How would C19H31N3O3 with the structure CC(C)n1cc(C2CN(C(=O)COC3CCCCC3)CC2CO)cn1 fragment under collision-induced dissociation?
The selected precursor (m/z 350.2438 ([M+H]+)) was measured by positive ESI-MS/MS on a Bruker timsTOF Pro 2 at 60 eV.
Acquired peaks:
(80.050, 284) "C5H6N+"; (81.045, 618) "C4H5N2+"; (106.065, 406) "C7H8N+"; (107.061, 436) "C6H7N2+"; (121.076, 699) "C7H9N2+"; (133.076, 1000) "C8H9N2+"; (139.087, 321) "C7H11N2O+"; (150.103, 323) "C8H12N3+"
